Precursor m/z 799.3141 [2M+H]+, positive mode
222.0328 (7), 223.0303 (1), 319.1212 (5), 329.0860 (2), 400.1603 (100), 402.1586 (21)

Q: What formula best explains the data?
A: C19H24ClF2N3O2
Q: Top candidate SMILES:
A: CCC1CN(C(=O)c2cc(N3CCCC3=O)ccc2Cl)CCN1CC(F)F
Q: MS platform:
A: Bruker timsTOF Pro 2
Q: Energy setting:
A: 40 eV
Q: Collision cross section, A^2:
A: 273.0
